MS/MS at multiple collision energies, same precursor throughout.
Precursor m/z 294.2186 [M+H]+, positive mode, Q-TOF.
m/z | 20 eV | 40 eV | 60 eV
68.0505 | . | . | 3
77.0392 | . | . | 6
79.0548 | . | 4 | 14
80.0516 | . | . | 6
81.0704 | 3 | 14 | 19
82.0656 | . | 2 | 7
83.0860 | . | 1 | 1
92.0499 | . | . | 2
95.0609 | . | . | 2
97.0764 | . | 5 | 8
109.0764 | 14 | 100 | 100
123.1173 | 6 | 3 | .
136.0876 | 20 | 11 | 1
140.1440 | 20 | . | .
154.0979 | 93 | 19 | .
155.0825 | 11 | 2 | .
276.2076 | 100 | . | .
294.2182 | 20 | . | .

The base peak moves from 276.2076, C16H26N3O+, at the lowest energy to 109.0764, C6H9N2+, at the highest.
Major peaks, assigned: 276.2076 C16H26N3O+; 154.0979 C7H12N3O+; 140.1440 C9H18N+; 136.0876 C7H10N3+; 109.0764 C6H9N2+; 81.0704 C6H9+; 79.0548 C6H7+. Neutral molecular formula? C16H27N3O2. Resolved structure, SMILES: Cc1cc(C)n(CC(=O)NC(C)(CO)C2CCCCC2)n1.
